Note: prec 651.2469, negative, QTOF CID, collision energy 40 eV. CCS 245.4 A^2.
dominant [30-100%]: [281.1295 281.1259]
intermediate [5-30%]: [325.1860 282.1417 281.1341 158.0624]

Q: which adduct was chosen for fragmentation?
[2M-H]-
State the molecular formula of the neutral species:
C18H18N2O4
Report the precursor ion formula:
C36H35N4O8-
Canonical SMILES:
Cc1noc(C2CC2)c1C(=O)N1Cc2ccccc2C(C(=O)O)C1
